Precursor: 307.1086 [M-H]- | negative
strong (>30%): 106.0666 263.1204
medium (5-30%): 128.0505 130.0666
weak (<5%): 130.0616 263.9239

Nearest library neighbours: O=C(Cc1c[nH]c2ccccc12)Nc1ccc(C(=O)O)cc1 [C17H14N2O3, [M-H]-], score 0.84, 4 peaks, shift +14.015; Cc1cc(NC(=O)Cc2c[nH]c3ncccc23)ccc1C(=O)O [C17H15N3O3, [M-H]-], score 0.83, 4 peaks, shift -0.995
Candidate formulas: C8H14F2N8O3 (+0.6 ppm), C18H16N2O3 (-0.7 ppm), C17H21ClO3 (-6.6 ppm), C14H20N4S2 (+9.5 ppm); 45 CHNOPSFCl formulas within 10 ppm
Elemental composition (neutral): C18H16N2O3
What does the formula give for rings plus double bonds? 12
What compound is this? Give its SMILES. O=C(O)Cc1cccc(NC(=O)Cc2c[nH]c3ccccc23)c1
Instrument: Bruker timsTOF Pro 2
CE: stepped 20/40/60 eV
CCS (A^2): 180.4
